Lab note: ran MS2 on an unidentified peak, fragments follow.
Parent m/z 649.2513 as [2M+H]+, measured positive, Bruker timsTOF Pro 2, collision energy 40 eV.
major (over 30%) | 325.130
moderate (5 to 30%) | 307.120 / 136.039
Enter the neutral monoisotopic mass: 324.1222
Assignment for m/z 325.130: C17H17N4O3+
Molecular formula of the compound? C17H16N4O3
Can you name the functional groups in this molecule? amide; benzene ring; pyridine; pyrimidine
SMILES: CN(Cc1nc2ccccc2c(=O)[nH]1)C(=O)c1ccn(C)c(=O)c1
